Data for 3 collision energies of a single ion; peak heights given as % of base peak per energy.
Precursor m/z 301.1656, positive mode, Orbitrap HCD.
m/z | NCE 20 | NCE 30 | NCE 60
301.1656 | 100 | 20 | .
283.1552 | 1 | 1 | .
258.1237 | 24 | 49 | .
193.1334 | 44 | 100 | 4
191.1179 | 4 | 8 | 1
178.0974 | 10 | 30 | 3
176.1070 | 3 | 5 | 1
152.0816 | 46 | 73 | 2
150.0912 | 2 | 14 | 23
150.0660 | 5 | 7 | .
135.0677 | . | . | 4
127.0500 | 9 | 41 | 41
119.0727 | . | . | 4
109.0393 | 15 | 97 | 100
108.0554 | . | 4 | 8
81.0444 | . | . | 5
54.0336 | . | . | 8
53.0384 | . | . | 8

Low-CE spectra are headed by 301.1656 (C16H21N4O2+); high-CE spectra are headed by 109.0393 (C5H5N2O+).
Adduct: [M+H]+
Fragments: 258.1237 C14H16N3O2+, 193.1334 C11H17N2O+, 178.0974 C9H12N3O+, 152.0816 C7H10N3O+, 150.0912 C9H12NO+, 109.0393 C5H5N2O+
Formula: C16H20N4O2
Smiles: COc1cccc(N2CCN(C(=O)c3[nH]ncc3C)CC2)c1
